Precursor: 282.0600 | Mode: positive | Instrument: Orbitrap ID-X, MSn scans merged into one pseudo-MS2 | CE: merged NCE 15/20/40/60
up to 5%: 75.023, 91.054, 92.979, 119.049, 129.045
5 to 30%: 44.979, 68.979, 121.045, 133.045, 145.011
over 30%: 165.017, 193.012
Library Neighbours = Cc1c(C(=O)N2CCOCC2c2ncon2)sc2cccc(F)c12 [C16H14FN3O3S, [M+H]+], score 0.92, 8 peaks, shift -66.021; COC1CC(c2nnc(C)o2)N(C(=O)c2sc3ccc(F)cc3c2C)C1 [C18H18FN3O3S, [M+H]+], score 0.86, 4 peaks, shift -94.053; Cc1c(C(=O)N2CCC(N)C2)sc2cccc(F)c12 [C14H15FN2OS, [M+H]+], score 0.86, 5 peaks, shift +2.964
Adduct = [M+H]+
Neutral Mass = 281.0522
Formula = C13H12FNO3S
Groups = carboxylic acid, amide, benzene ring, thiophene, aryl fluoride
Smiles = Cc1c(C(=O)NC(C)C(=O)O)sc2ccc(F)cc12
